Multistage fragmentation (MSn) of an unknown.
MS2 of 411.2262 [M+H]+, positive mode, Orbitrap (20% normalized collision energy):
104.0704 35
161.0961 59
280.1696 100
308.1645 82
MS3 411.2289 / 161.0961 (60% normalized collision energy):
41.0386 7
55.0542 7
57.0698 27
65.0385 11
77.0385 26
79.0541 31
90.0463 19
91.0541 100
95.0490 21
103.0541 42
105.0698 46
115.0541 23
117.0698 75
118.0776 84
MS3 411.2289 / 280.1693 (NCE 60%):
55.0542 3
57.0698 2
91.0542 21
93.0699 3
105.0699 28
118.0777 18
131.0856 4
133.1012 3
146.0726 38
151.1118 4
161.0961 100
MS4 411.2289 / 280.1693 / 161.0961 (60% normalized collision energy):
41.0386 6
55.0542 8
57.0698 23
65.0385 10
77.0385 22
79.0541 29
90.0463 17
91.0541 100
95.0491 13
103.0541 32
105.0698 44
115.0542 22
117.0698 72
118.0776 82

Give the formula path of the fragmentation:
C24H31N2O4+, minus C13H18N2O3 gives C11H13O+
C24H31N2O4+, minus C5H9NO3 gives C19H22NO+, minus C8H9N gives C11H13O+
{"formula": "C24H30N2O4", "smiles": "COC(=O)CCNC(=O)C(Cc1ccccc1)NC(=O)c1ccc(C(C)(C)C)cc1"}
